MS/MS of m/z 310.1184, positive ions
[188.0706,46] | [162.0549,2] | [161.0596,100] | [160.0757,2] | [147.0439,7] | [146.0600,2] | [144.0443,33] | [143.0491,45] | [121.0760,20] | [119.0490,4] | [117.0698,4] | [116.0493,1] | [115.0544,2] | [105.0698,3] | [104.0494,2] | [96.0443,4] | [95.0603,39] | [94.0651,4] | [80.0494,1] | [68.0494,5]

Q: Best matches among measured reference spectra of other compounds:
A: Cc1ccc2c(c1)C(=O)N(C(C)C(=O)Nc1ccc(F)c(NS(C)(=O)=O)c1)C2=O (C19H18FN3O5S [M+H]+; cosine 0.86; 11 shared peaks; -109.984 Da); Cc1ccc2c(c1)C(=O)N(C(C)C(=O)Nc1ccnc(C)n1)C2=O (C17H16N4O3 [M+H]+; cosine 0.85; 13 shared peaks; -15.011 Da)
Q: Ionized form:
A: [M+H]+
Q: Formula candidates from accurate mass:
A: C17H15N3O3 (-0.7 ppm), C9H17ClFN7O2 (-1.6 ppm), C10H21ClN5O2P (-3.3 ppm), C10H12FN9O2 (+4.3 ppm); 21 CHNOPSFCl formulas within 5 ppm
Q: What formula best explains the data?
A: C17H15N3O3
Q: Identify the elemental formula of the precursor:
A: C17H16N3O3+
Q: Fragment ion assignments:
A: 188.0706 C11H10NO2+; 144.0443 C9H6NO+; 143.0491 C10H7O+; 121.0760 C7H9N2+; 95.0603 C5H7N2+
Q: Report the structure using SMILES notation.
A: Cc1ccc2c(c1)C(=O)N(C(C)C(=O)Nc1cccnc1)C2=O
Q: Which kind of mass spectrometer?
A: Orbitrap ID-X
Q: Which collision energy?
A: 60% (normalized)
